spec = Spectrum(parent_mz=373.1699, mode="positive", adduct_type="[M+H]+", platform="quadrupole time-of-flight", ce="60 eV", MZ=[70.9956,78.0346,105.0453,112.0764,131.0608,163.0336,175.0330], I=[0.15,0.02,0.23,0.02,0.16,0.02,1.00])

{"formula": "C19H24N4O2S", "groups": "amide, alcohol, tertiary amine, pyridine, piperidine, pyrrolidine, thiazole", "smiles": "O=C(N1CCCC1)C1(O)CCCN(Cc2cnc(-c3ccccn3)s2)C1"}
